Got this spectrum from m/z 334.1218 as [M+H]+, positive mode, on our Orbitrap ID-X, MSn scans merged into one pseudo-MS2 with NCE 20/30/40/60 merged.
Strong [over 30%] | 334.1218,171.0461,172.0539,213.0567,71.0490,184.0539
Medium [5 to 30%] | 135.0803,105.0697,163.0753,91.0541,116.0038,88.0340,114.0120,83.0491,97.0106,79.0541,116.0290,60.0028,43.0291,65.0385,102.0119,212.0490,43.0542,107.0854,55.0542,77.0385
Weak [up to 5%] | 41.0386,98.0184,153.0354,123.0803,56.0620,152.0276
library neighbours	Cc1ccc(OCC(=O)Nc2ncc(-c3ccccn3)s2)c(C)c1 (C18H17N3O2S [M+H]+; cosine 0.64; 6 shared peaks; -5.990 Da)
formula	C16H19N3O3S
precursor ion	C16H20N3O3S+
fragments	184.0539 C7H10N3OS+, 172.0539 C6H10N3OS+, 171.0461 C6H9N3OS+, 135.0803 C9H11O+, 71.0490 C4H7O+
smiles	Cc1cccc(C)c1OCC(=O)Nc1nnc(C2CCCO2)s1
name	2-(2,6-dimethylphenoxy)-N-(5-tetrahydro-2-furanyl-1,3,4-thiadiazol-2-yl)acetamide
